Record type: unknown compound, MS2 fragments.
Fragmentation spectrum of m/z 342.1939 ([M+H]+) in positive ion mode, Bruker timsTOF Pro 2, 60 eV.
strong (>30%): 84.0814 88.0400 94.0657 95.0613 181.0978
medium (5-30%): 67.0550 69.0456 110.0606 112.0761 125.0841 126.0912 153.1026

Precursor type [M+H]+; M(neutral) = 342.1939 - 1.0073 = 341.1866 Da.
Within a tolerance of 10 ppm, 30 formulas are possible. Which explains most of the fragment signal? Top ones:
C16H28N3O3P -0.6 ppm, 100%
C15H24FN5O3 +0.9 ppm, 100%
C17H28ClN3O2 -1.1 ppm, 100%
C18H23N5O2 +4.2 ppm, 100%
C15H27N5O2S -5.6 ppm, 100%
Candidate C18H23N5O2 preferred (+4.2 ppm, RDBE 10); candidates such as C16H28N3O3P achieve the same coverage only with more heteroatom kinds.
Fragment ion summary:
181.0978 C9H13N2O2+, loss of C9H11N3
112.0761 C6H10NO+, loss of C12H14N4O
95.0613 C5H7N2+, loss of C13H17N3O2
94.0657 C6H8N+, loss of C12H16N4O2
84.0814 C5H10N+, loss of C13H14N4O2; tetrahydropyridinium (piperidine type)
In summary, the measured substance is O=C(NCCn1cccn1)C1CCCN(C(=O)Nc2ccccc2)C1, of composition C18H23N5O2.
